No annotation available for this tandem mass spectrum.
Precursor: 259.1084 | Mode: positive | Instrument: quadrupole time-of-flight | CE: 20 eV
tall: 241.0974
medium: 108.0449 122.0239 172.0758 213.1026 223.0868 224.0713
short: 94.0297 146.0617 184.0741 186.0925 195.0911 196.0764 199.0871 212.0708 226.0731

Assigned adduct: [M+H]+. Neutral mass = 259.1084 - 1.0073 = 258.1011 Da.
With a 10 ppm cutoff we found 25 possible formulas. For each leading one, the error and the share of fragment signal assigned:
C14H14N2O3 +2.6 ppm, 83%
C9H15ClN6O +6.0 ppm, 75%
C8H15N6O2P +6.6 ppm, 77%
The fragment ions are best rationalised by C14H14N2O3 (delta +2.6 ppm, RDBE 9).
Identify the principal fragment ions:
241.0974 C14H13N2O2+, loss of water (H2O)
224.0713 C14H10NO2+, loss of H5NO
223.0868 C14H11N2O+, loss of two waters (H4O2)
213.1026 C13H13N2O+, loss of CH2O2
122.0239 C6H4NO2+, loss of C8H11NO
The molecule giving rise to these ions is OCc1ccc(C)c(NC(=O)c2cc[nH]c(=O)c2)c1 (C14H14N2O3).
